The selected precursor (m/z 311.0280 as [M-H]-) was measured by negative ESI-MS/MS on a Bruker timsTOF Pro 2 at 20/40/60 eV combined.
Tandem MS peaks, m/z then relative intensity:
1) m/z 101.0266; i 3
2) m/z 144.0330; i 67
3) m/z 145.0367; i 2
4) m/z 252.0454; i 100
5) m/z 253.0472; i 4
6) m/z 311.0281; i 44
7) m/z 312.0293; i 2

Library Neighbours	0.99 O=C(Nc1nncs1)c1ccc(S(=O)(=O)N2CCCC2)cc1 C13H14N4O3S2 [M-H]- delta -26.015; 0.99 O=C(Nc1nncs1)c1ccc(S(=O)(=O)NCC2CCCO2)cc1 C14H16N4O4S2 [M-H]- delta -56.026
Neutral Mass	312.0351
Formula	C11H12N4O3S2
Smiles	CCNS(=O)(=O)c1ccc(C(=O)Nc2nncs2)cc1
